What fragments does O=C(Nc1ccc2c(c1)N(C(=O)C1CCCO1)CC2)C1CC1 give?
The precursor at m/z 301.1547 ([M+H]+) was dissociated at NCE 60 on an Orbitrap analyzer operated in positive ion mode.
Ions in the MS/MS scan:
**abundant (> 30 %)** 135.091 71.049
**less abundant (5–30 %)** 203.118 161.071 136.075 91.054 69.033 43.054 41.038
**low abundance (≤ 5 %)** 175.123 133.076 118.065
